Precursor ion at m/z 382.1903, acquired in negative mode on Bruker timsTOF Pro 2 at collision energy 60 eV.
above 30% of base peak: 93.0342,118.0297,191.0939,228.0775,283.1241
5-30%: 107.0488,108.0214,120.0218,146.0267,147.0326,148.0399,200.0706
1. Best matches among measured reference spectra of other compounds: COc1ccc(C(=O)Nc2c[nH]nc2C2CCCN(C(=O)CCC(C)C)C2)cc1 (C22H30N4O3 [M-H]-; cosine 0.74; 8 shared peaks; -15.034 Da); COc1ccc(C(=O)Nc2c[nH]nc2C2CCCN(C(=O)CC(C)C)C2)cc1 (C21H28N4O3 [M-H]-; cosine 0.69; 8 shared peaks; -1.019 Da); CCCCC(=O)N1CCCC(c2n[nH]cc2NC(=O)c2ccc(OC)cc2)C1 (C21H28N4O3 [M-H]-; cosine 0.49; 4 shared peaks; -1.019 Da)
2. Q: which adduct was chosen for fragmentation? [M-H]-
3. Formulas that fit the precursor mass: C16H31ClFN3O4 (-3.0 ppm), C20H25N5O3 (+4.8 ppm), C14H26N9O2P (+7.5 ppm); 52 CHNOPSFCl formulas within 10 ppm
4. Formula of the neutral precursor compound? C20H25N5O3
5. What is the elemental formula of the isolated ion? C20H24N5O3-
6. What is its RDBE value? 11
7. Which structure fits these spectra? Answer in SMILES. COc1ccc(C(=O)Nc2c[nH]nc2C2CCCN(C(=O)NC3CC3)C2)cc1
